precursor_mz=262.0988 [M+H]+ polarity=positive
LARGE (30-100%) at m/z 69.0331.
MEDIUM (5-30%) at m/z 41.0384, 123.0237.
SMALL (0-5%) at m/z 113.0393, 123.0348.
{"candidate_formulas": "C13H12FN3O2 (+0.6 ppm), C14H16NO2P (-1.3 ppm), C8H15F4N3S (-2.9 ppm), C10H16ClF4N (+3.0 ppm), C8H13ClFN7 (+3.9 ppm); 9 CHNOPSFCl formulas within 5 ppm", "formula": "C13H12FN3O2", "smiles": "O=C(NCc1noc(-c2ccc(F)cc2)n1)C1CC1", "instrument": "Orbitrap ID-X", "collision_energy": "60% (normalized)"}
